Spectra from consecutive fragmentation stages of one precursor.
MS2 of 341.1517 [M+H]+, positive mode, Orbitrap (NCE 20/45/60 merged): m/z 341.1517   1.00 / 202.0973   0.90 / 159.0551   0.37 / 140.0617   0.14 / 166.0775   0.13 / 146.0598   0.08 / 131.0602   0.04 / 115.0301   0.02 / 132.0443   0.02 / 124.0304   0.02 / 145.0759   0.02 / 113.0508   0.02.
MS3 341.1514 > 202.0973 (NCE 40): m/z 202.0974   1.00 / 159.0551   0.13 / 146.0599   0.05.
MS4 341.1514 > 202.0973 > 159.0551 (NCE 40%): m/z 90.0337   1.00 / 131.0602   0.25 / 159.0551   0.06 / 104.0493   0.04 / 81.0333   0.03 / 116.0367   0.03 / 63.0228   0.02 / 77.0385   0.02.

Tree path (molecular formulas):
C17H18FN6O+ -(C6H6FN3)-> C11H12N3O+ -(C2H5N)-> C9H7N2O+
{"formula": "C17H17FN6O", "smiles": "Cn1c(N2CCN(c3ncc(F)cn3)CC2)nc2ccccc2c1=O"}
